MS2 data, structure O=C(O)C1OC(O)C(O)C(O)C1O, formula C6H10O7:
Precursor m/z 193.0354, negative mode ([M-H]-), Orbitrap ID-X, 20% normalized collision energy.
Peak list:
59.0133		1000 <C2H3O2->
72.9925		927 <C2HO3->
113.0238		895 <C5H5O3->
71.0133		493 <C3H3O2->
85.0289		432 <C4H5O2->
193.0345		407 <C6H9O7->
89.0238		392 <C3H5O3->
101.0238		345 <C4H5O3->
73.0289		277 <C3H5O2->
103.0031		264 <C3H3O4->
131.0343		187 <C5H7O4->
133.0135		163 <C4H5O5->
